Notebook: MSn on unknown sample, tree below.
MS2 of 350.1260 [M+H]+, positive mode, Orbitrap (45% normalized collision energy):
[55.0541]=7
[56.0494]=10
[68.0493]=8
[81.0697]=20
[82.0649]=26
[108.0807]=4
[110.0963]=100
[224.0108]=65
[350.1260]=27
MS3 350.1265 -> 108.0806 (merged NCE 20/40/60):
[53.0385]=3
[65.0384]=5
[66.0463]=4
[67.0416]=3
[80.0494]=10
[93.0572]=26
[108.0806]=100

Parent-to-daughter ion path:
C17H21ClN3O3+ -(C10H11ClN2O3)-> C7H10N+
FORMULA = C17H20ClN3O3
CLASS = Organoheterocyclic compounds > Benzoxazines > Benzoxazinones
SMILES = CN1C(=O)COc2c(C(=O)NC3CN4CCC3CC4)cc(Cl)cc21
NAME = Azasetron
